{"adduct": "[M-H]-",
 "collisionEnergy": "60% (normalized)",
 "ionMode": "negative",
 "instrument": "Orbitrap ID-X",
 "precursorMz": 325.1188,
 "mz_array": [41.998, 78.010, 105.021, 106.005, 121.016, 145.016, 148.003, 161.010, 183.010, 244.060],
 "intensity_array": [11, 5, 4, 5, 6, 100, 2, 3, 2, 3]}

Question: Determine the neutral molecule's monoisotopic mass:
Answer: 326.1267
Question: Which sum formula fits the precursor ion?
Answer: C18H17N2O4-
Question: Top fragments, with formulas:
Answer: 145.016 C8H3NO2-, 121.016 C6H3NO2-, 106.005 C6H2O2-, 105.021 C6H3NO-, 78.010 C5H2O-, 41.998 CNO-
Question: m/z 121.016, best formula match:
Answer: C6H3NO2-
Question: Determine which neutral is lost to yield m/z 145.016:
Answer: C10H14NO2
Question: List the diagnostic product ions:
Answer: 41.998 = cyanate
Question: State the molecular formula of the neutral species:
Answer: C18H18N2O4
Question: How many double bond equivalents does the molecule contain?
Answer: 11
Question: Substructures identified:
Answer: amide, imide, benzene ring, furan
Question: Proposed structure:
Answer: CC(C)CNC(=O)c1ccc2c(c1)C(=O)N(Cc1ccco1)C2=O
Question: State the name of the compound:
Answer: 2-(2-furylmethyl)-N-isobutyl-1,3-dioxo-5-isoindolinecarboxamide
